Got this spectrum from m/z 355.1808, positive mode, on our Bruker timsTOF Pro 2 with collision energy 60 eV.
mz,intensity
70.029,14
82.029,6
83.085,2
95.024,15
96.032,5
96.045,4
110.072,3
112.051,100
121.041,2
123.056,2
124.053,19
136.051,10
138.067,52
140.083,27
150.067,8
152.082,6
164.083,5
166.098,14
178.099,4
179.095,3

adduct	[M+H]+
formula	C16H26N4O3S
smiles	CCOc1ccnc(N2CCN(S(=O)(=O)CC3CCCC3)CC2)n1
name	2-(4-cyclopentylmethanesulfonylpiperazin-1-yl)-4-ethoxypyrimidine
